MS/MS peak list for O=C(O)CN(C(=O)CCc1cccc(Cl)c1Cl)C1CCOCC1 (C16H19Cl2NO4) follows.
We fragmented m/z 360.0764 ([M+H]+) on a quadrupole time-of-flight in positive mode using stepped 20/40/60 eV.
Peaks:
76.0403 4
85.0657 5
88.0402 15
101.0392 7
102.0470 14
114.0920 5
137.0159 22
158.9772 9
160.0974 100
172.9926 58
200.9874 9
276.0197 3
